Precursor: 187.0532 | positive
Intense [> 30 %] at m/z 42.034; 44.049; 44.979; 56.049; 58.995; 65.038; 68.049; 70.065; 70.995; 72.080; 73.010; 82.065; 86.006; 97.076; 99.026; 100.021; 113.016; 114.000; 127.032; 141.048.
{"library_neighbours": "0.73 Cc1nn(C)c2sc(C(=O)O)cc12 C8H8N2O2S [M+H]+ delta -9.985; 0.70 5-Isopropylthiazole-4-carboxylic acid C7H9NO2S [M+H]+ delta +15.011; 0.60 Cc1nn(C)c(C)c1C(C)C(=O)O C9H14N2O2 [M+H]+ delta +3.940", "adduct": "[M+H]+", "candidate_formulas": "C7H10N2O2S (-2.0 ppm), C4H8F2N2O4 (+3.8 ppm), C7H7F5 (-4.7 ppm); 6 CHNOPSFCl formulas within 5 ppm", "formula": "C7H10N2O2S", "fragments": "141.048 C6H9N2S+; 127.032 C5H7N2S+; 70.065 C4H8N+; 44.049 C2H6N+; 42.034 C2H4N+", "neutral_losses": "CH2O2 (formic acid (or H2O + CO)) to 141.048", "groups": "carboxylic acid, tertiary amine, thiazole", "name": "2-(dimethylamino)-2-(1,3-thiazol-4-yl)acetic acid", "smiles": "c1scnc1C(C(=O)O)N(C)C", "instrument": "Orbitrap ID-X", "collision_energy": "60% (normalized)"}
